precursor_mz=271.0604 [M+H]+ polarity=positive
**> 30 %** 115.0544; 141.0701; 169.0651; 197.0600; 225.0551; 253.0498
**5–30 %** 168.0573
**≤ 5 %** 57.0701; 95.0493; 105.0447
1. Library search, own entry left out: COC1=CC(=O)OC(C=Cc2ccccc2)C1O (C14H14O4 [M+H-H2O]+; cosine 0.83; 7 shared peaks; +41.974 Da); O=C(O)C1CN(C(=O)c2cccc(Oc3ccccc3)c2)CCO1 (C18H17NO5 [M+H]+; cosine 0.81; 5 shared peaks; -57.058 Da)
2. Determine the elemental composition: C15H10O5
3. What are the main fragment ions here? 253.0498 C15H9O4+; 225.0551 C14H9O3+; 197.0600 C13H9O2+
4. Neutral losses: H2O (water) to 253.0498
5. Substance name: Alternaphenol B
6. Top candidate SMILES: c1(=O)oc2cc(C)cc(O)c2c(=O)c2c(O)cccc12
7. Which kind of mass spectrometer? Orbitrap ID-X
8. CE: 60% (normalized)
